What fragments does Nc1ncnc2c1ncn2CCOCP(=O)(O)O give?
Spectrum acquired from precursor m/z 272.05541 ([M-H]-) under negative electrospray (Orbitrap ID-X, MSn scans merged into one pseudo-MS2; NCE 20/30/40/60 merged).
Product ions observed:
#Mass  abundance  Annotation
134.04668  1.000  C5H4N5-
272.05426  0.450  C8H11N5O4P-
137.00031  0.270  C3H6O4P-
107.03592  0.253
62.96376  0.160  O2P-
92.02505  0.097
78.95865  0.064  O3P-
65.01421  0.046
110.98467  0.041  CH4O4P-
92.97429  0.030  CH2O3P-
